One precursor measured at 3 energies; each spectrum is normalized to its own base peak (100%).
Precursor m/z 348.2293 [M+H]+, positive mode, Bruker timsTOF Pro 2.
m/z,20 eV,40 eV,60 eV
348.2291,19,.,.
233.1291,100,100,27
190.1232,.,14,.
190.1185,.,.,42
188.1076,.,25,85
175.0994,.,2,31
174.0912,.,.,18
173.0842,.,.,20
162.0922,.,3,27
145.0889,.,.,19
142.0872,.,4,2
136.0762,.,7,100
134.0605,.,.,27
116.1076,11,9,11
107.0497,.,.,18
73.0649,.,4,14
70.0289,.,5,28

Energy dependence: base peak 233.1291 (C13H17N2O2+) at low CE -> 136.0762 (C8H10NO+) at high CE.
Q: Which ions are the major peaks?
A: 233.1291 C13H17N2O2+; 190.1232 C12H16NO+; 188.1076 C12H14NO+; 175.0994 C11H13NO+; 174.0912 C11H12NO+; 173.0842 C11H11NO+; 162.0922 C10H12NO+; 145.0889 C10H11N+
Q: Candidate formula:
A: C19H29N3O3
Q: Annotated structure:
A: COc1cccc(N2CCC(CNC(=O)N3CCOC(C)(C)C3)C2)c1
Q: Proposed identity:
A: N-{[1-(3-methoxyphenyl)pyrrolidin-3-yl]methyl}-2,2-dimethylmorpholine-4-carboxamide
